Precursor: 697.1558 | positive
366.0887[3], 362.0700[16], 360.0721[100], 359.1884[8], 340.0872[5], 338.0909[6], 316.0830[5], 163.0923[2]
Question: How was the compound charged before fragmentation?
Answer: [2M+Na]+
Question: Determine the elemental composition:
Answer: C15H16ClN3O4
Question: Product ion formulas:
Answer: 360.0721 C15H16ClN3NaO4+
Question: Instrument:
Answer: Bruker timsTOF Pro 2
Question: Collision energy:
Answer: 40 eV
Question: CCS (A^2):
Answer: 249.3
